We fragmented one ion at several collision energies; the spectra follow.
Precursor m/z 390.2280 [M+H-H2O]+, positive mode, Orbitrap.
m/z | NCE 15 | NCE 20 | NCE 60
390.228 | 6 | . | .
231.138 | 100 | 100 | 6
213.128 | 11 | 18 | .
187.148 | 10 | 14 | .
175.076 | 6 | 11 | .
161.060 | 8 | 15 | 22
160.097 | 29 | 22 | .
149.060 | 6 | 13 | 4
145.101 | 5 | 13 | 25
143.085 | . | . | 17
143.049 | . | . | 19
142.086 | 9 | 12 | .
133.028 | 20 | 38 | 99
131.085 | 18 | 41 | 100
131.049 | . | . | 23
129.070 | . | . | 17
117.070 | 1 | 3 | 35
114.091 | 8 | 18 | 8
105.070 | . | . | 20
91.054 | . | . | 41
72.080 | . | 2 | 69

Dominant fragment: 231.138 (C15H19O2+) at low energy, 131.085 (C10H11+) at high energy.
Which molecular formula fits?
C22H33NO6
What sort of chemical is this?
Organoheterocyclic compounds / Naphthofurans
Assigned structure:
CC(=O)NC(C(=O)OC1CCC(C)(C)C2CC=C3C(=O)OCC3(O)C12C)C(C)C
What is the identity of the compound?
Berkedrimane B
